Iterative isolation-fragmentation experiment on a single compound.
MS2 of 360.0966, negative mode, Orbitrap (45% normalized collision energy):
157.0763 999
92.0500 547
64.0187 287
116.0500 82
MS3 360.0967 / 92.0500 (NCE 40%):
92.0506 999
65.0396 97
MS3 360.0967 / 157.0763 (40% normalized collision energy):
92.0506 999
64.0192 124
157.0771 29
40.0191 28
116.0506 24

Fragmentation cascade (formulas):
C18H13F3N3O2-, minus C12H7F3N2O2 gives C6H6N-
C18H13F3N3O2-, minus C8H4F3NO2 gives C10H9N2-
adduct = [M-H]-
formula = C18H14F3N3O2
smiles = Cc1cc(C(=O)Nc2ccc(OC(F)F)c(F)c2)nn1-c1ccccc1
